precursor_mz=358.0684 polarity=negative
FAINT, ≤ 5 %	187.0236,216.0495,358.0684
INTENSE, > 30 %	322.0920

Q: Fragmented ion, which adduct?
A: [M+Cl]-
Q: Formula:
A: C14H12F3N5O
Q: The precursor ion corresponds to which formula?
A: C14H12ClF3N5O-
Q: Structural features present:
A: alcohol; benzene ring; trifluoromethyl
Q: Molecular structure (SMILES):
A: c1(C(O)CNc2ccc3nnc(C(F)(F)F)n3n2)ccccc1
Q: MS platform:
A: Orbitrap ID-X
Q: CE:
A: 20% (normalized)
